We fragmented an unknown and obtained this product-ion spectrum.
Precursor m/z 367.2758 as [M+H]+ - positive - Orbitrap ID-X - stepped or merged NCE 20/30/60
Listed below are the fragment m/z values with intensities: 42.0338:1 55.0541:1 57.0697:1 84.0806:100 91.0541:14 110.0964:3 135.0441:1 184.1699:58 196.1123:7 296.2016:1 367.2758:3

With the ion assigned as [M+H]+, the free molecule has mass 367.2758 - 1.0073 = 366.2685.
Entry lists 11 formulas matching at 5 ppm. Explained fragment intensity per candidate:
C21H35FN2O2 +0.7 ppm, 96%
C24H34N2O +3.8 ppm, 99%
C14H32F2N8O +4.9 ppm, 88%
Top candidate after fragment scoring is C24H34N2O at +3.8 ppm with RDBE 9.
Sub-formulas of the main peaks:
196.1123 C14H14N+, loss of C10H21NO
184.1699 C11H22NO+, loss of C13H13N
110.0964 C7H12N+, loss of C17H23NO
91.0541 C7H7+, loss of C17H28N2O; benzyl/tropylium
84.0806 C5H10N+, loss of C19H25NO
Interpreted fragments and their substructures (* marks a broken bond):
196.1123 *CN(Cc1ccccc1)c1ccccc1
184.1699 *CC(COCC(C)C)N1CCCC1
110.0964 *CC(C*)N1CCCC1
91.0541 *Cc1ccccc1
Identified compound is bepridil; C24H34N2O; CC(C)COCC(CN(Cc1ccccc1)c1ccccc1)N1CCCC1
